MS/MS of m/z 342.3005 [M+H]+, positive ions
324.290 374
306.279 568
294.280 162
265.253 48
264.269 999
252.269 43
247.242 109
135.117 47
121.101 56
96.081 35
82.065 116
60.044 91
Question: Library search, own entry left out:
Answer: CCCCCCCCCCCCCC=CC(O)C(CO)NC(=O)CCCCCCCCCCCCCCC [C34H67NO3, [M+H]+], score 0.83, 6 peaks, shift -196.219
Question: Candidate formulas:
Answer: C20H39NO3 (+0.7 ppm)
Question: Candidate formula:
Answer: C20H39NO3
Question: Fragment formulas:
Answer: 324.290 C20H38NO2+, 306.279 C20H36NO+, 294.280 C19H36NO+, 264.269 C18H34N+, 247.242 C18H31+, 121.101 C9H13+, 82.065 C5H8N+, 60.044 C2H6NO+
Question: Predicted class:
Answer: Ceramides
Question: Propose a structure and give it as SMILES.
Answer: CCCCCCCCCCCCCC=CC(O)C(CO)NC(C)=O
Question: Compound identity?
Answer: N-acetylsphingosine
Question: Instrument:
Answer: Orbitrap ID-X
Question: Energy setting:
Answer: stepped or merged NCE 15/20/60
